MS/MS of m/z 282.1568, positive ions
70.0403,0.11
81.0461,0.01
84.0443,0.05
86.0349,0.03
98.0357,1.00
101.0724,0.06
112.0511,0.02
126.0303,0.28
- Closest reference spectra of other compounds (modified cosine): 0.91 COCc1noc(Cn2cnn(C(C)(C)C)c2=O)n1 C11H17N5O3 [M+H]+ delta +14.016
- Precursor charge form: [M+H]+
- Formula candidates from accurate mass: C12H19N5O3 (+2.6 ppm), C12H27NO2S2 (+4.3 ppm), C12H19F4N3 (-7.1 ppm); 12 CHNOPSFCl formulas within 10 ppm
- State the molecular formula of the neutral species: C12H19N5O3
- Which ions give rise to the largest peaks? 101.0724 C4H9N2O+; 98.0357 C3H4N3O+; 70.0403 C2H4N3+
- How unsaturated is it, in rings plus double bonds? 6
- Compound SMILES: COC(C)c1noc(Cn2cnn(C(C)(C)C)c2=O)n1
- MS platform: Bruker timsTOF Pro 2
- Which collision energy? 40 eV
- Collision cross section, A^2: 166.9
